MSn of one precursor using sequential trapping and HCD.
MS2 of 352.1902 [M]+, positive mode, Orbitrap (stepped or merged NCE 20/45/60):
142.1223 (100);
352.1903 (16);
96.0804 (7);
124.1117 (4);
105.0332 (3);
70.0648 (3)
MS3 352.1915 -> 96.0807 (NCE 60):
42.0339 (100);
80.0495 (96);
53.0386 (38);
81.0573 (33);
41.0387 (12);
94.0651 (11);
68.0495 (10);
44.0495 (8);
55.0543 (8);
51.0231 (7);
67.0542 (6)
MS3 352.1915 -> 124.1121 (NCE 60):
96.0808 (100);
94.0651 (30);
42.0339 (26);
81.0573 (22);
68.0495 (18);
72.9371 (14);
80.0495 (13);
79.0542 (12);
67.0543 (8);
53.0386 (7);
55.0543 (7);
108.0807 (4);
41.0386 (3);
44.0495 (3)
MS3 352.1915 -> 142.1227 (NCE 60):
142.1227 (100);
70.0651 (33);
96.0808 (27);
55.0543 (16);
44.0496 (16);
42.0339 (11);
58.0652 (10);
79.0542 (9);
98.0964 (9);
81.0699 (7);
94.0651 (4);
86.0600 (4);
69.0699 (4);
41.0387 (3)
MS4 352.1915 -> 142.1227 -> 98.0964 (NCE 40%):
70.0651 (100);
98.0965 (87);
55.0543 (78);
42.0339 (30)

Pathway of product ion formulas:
C22H26NO3+ -(C16H16O3)-> C6H10N+
C22H26NO3+ -(C14H12O3)-> C8H14N+
C22H26NO3+ -(C14H10O2)-> C8H16NO+ -(C2H4O)-> C6H12N+
Formula	C22H26NO3+
Class	Benzenoids > Benzene and substituted derivatives > Diphenylmethanes
Smiles	C(O)(C(=O)OC1C[N+]2(C)CCC1CC2)(c1ccccc1)c1ccccc1
Name	clidinium
